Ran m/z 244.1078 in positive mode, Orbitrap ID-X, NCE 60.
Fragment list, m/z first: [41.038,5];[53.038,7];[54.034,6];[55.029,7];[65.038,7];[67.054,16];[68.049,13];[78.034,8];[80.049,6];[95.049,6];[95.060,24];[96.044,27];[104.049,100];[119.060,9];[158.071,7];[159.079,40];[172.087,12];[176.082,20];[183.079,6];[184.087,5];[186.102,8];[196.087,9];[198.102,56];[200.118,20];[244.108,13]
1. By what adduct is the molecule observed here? [M+H]+
2. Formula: C13H13N3O2
3. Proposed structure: O=C(O)C1CCc2nnc(-c3ccccc3)n2C1
